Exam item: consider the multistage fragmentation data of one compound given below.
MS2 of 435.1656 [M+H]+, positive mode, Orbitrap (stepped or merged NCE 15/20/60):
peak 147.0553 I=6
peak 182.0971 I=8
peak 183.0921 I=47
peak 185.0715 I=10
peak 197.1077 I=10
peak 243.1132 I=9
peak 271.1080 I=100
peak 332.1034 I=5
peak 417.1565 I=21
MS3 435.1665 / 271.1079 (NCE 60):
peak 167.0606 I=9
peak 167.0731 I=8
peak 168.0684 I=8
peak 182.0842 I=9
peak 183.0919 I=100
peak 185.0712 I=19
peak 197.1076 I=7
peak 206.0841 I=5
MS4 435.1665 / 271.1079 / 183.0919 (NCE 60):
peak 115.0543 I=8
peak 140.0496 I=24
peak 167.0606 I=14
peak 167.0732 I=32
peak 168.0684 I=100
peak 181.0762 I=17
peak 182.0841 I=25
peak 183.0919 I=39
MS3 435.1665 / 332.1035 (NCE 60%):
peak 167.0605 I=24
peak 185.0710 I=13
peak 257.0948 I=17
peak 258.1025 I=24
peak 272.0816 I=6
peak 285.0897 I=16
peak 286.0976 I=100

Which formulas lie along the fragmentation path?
C23H23N4O5+, minus C8H8N2O2 gives C15H15N2O3+, minus C3H4O3 gives C12H11N2+
C23H23N4O5+, minus C4H9NO2 gives C19H14N3O3+
formula	C23H22N4O5
smiles	CC1(C)NC2N(C1=O)c1ccccc1C2(O)CC(C(=O)O)n1cnc2ccccc2c1=O
name	Tryptoquivaline Q
